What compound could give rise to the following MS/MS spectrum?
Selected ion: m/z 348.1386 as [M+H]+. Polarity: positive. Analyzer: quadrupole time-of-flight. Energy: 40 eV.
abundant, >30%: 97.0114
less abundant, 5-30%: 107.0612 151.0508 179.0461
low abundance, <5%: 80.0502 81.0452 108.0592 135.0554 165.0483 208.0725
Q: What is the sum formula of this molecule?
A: C17H21N3O3S
Q: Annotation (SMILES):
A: c1(CN2C(=O)CC(C(=O)O)C2c2cnn(C(C)(C)C)c2)ccsc1
